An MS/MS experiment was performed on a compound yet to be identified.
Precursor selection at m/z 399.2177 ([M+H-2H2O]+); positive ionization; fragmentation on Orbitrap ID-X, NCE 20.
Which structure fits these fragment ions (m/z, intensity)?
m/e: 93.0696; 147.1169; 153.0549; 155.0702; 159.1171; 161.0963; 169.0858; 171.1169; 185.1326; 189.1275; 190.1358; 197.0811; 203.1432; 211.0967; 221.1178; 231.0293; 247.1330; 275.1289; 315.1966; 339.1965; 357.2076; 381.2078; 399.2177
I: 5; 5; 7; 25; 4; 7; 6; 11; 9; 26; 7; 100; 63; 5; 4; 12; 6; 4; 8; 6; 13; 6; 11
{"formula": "C24H34O7", "groups": "alcohol; methoxy; epoxide", "smiles": "COc1c(C)c(C(C)(O)C(O)C(C)=CC(C)=CC2(C)OC(C)C3(C)OC23)oc(=O)c1C", "name": "Verrucosidinol", "reported_from": "Penicillium aurantiogriseum"}
